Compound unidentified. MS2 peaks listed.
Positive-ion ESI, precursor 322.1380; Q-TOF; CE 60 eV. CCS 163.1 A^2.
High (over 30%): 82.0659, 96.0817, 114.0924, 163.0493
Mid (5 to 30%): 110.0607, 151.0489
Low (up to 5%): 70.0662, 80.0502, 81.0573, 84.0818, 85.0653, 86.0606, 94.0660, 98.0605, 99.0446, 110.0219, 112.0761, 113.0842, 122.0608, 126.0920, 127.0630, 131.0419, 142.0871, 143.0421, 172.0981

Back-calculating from [M+H]+, 322.1380 - 1.0073 yields a neutral mass of 321.1307 Da.
Accurate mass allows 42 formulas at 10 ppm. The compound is C13H18F3N3O3 (+2.2 ppm, 5 rings plus double bonds).
Top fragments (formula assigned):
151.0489 C5H6F3N2+, loss of C8H13NO3
114.0924 C6H12NO+, loss of C7H7F3N2O2
98.0605 C5H8NO+, loss of C8H11F3N2O2
96.0817 C6H10N+, loss of C7H9F3N2O3
86.0606 C4H8NO+, loss of C9H11F3N2O2
85.0653 C5H9O+, loss of C8H10F3N3O2
82.0659 C5H8N+, loss of C8H11F3N2O3
Product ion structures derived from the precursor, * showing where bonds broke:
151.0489 *c1nccn1CC(F)(F)F
114.0924 *N1CCCC1(*)COC
Conclusion: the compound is COCC1(C(=O)O)CCCN1Cc1nccn1CC(F)(F)F, formula C13H18F3N3O3.
